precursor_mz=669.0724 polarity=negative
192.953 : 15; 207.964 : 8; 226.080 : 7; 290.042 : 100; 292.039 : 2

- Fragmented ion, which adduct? [2M-H]-
- Molecule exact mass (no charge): 335.0394
- Formula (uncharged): C13H15ClFNO4S
- Annotation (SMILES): CCC1C(C(=O)O)CCN1S(=O)(=O)c1cc(F)cc(Cl)c1
- Identity: 1-(3-chloro-5-fluorobenzenesulfonyl)-2-ethylpyrrolidine-3-carboxylic acid
- Which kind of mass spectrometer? Bruker timsTOF Pro 2
- Which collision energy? 60 eV
- CCS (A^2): 233.3
